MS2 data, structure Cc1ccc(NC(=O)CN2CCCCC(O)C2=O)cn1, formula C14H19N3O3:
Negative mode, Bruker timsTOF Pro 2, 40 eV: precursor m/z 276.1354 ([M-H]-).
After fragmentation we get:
- 107.0620 | 100
- 133.0400 | 2
- 147.0561 | 4
- 164.0830 | 8
- 176.0825 | 3
- 230.1304 | 19
- 248.1417 | 3
